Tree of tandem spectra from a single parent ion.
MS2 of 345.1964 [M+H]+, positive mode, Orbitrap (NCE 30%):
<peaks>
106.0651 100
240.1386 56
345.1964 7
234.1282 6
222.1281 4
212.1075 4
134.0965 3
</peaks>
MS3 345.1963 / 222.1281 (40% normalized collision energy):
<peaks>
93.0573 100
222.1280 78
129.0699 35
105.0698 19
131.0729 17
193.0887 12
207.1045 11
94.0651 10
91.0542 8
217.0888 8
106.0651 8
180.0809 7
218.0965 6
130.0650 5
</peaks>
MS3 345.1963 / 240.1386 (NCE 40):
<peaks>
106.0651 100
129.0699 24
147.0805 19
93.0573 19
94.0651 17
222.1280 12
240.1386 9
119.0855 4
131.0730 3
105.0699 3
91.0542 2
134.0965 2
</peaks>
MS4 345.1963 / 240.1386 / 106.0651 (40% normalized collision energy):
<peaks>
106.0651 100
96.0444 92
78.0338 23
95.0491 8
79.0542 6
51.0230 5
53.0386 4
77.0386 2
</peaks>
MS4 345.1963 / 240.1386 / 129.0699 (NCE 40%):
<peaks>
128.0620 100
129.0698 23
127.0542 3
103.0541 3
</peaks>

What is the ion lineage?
C23H25N2O+, minus C7H9NO gives C16H16N+
C23H25N2O+, minus C7H7N gives C16H18NO+, minus C9H10O gives C7H8N+
C23H25N2O+, minus C7H7N gives C16H18NO+, minus C6H9NO gives C10H9+
Formula: C23H24N2O
Smiles: CC(CCc1ccccn1)(CCc1ccccn1)C(=O)c1ccccc1
